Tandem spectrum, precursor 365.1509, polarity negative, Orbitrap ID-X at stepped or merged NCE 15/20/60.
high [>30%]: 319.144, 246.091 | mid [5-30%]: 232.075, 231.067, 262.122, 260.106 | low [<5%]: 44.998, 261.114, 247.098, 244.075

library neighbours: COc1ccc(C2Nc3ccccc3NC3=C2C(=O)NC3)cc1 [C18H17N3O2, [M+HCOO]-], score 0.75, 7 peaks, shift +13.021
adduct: [M+HCOO]-
neutral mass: 320.1525
candidate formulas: C20H20N2O2 (+0.7 ppm), C13H20N8S (-1.5 ppm), C17H21FN2O3 (-2.9 ppm); 18 CHNOPSFCl formulas within 5 ppm
formula: C20H20N2O2
fragments: 319.144 C20H19N2O2-
groups: lactam, methoxy, benzene ring, indole
smiles: COc1cccc(-c2[nH]c3ccccc3c2C2CCC(=O)N2C)c1
